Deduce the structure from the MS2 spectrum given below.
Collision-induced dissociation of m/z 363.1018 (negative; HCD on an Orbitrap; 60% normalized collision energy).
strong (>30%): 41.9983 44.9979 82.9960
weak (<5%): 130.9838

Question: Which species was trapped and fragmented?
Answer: [M+HCOO]-
Question: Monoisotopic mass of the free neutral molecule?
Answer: 318.1038
Question: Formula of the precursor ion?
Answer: C17H19N2O5S-
Question: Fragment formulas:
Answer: 82.9960 C4H3S-; 41.9983 CNO-
Question: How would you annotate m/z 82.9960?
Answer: C4H3S-
Question: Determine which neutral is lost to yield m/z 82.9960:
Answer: C13H16N2O5
Question: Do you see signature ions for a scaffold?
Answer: 41.9983 = cyanate
Question: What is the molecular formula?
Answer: C16H18N2O3S
Question: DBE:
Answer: 9
Question: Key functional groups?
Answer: amide, methoxy, benzene ring, thiophene
Question: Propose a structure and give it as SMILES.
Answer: COc1c(C)cccc1C(=O)NCCNC(=O)c1cccs1
Question: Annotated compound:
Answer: N-(2-{[(2-methoxy-3-methylphenyl)carbonyl]amino}ethyl)thiophene-2-carboxamide
